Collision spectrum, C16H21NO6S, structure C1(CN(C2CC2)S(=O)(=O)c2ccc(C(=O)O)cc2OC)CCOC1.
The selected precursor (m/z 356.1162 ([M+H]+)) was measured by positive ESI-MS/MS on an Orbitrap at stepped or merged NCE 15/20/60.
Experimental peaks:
M/Z: 286.0747; 233.0113; 95.0487; 70.0648; 67.0539; 65.0383; 79.0538; 83.0487; 121.0280; 215.0012; 251.0219; 112.0753; 82.0647; 68.0491; 96.0804; 55.0540; 56.0492; 98.0597; 140.1066; 167.0336
INTENSITY: 100; 55; 25; 20; 14; 13; 12; 7; 7; 7; 7; 6; 4; 3; 3; 3; 3; 3; 3; 2
